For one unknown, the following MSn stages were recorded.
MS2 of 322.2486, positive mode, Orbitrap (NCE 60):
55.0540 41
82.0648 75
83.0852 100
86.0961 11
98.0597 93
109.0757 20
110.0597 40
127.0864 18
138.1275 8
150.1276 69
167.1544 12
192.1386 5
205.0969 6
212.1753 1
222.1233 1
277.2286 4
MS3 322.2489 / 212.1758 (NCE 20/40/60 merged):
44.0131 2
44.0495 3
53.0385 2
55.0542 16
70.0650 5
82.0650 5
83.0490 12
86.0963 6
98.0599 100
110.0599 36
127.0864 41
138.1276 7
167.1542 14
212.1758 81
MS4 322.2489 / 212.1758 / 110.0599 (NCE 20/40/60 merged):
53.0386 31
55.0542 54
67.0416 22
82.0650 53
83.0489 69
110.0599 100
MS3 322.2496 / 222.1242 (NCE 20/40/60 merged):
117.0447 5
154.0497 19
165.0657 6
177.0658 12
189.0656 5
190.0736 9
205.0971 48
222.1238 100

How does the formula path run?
C18H32N3O2+, minus C7H10O gives C11H22N3O+, minus C5H14N2 gives C6H8NO+
C18H32N3O2+, minus C7H16 gives C11H16N3O2+
Q: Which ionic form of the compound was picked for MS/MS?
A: [M+H]+
Q: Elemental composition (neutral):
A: C18H31N3O2
Q: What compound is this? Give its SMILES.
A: NC(=O)C1(N2CCCCC2)CCN(C(=O)C2CCCCC2)CC1
